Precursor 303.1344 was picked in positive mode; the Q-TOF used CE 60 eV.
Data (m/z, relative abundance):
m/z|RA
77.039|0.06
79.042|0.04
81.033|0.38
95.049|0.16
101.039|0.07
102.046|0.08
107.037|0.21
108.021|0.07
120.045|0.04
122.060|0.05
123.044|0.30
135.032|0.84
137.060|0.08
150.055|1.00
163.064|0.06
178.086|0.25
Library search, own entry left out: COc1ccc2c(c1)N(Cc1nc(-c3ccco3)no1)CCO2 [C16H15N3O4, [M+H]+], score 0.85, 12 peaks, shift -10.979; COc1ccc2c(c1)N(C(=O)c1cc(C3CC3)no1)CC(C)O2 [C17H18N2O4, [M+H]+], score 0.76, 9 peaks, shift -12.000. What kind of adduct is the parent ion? [M+H]+. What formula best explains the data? C16H18N2O4. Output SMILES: COc1ccc2c(c1)N(CC(=O)NCc1ccco1)CCO2. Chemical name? N-[(furan-2-yl)methyl]-2-(6-methoxy-3,4-dihydro-2H-1,4-benzoxazin-4-yl)acetamide.
